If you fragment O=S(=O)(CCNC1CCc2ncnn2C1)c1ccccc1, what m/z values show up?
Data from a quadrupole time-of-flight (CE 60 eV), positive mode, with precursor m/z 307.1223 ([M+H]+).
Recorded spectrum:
- Intense [> 30 %]: 68.0501 [C4H6N+] 77.0394 [C6H5+] 82.0658 [C5H8N+] 96.0559 [C4H6N3+] 122.0717 [C6H8N3+]
- Moderate [5–30 %]: 78.0345 80.0502 120.0558 [C6H6N3+]
CCS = 166.7
